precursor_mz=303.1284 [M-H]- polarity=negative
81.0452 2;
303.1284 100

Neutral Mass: 304.1358
Formula: C15H20N4OS
Precursor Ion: C15H19N4OS-
Smiles: Cc1nccn1CC1CCN(C(=O)Nc2cccs2)CC1
Instrument: Orbitrap ID-X
Collision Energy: 20% (normalized)
